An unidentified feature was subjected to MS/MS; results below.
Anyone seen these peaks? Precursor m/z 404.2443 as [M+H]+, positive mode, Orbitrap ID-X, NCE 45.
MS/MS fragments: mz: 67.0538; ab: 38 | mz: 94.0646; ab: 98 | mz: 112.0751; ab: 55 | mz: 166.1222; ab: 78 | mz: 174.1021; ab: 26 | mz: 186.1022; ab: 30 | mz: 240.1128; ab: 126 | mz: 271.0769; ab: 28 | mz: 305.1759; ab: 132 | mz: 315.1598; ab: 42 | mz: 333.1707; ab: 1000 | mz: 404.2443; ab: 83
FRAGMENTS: 333.1707 C20H21N4O+, 305.1759 C19H21N4+, 94.0646 C6H8N+
FORMULA: C24H29N5O
SMILES: Cc1ccc(-c2cc3c(N4CCCC(C(=O)NCC5CC5)C4)nccn3n2)c(C)c1
NAME: N-(cyclopropylmethyl)-1-[2-(2,4-dimethylphenyl)pyrazolo[1,5-a]pyrazin-4-yl]piperidine-3-carboxamide
